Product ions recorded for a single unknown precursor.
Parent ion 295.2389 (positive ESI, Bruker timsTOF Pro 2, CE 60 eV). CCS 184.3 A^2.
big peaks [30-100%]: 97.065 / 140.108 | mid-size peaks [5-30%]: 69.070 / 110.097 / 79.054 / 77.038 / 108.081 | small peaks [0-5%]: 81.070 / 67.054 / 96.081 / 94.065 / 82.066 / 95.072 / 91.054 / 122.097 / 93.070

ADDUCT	[M+H]+
FORMULA	C17H30N2O2
GROUPS	amide; tertiary amine; pyrrolidine
SMILES	O=C(CN1CCC2(CCOC2)C1)NCCC1CCCCC1
NAME	N-(2-cyclohexylethyl)-2-{2-oxa-7-azaspiro[4.4]nonan-7-yl}acetamide
